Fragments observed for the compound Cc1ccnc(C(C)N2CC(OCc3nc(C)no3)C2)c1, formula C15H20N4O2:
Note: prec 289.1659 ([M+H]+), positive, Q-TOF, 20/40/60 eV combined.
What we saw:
strong (>30%): 120.0814 [C8H10N+]
medium (5-30%): 92.0506 [C6H6N+] 175.1237 [C11H15N2+] 220.1450 289.1666 [C15H21N4O2+]
weak (<5%): 94.0662 [C6H8N+] 147.0923 [C9H11N2+] 149.1083 [C9H13N2+] 248.1400
